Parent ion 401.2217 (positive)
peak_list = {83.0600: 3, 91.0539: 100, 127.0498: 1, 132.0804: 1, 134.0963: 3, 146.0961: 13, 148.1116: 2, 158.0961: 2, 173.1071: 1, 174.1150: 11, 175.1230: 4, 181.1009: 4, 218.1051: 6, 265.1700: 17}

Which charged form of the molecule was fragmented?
[M+H]+
Formulas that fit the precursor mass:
C16H34F2N4OS2 (+0.5 ppm), C26H28N2O2 (-1.6 ppm), C18H30ClFN6O (-2.4 ppm), C19H33F4O2P (-2.5 ppm), C17H36O8S (+3.3 ppm); 41 CHNOPSFCl formulas within 5 ppm
MolecularFormula:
C26H28N2O2
Rings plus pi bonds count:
14
What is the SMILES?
O=C(OCc1ccccc1)C1CN(Cc2ccccc2)CCN1Cc1ccccc1
Instrument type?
Orbitrap ID-X
Energy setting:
NCE 45%
